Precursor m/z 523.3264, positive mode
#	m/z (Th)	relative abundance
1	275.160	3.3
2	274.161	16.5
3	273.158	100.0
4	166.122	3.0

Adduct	[2M+Na]+
Formula	C14H22N2O2
Fragments	273.158 C14H22N2NaO2+
Smiles	Cc1cc[nH]c1C(=O)N1CCC(CO)(C(C)C)C1
Instrument	Bruker timsTOF Pro 2
Collision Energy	40 eV
Ccs	230.8
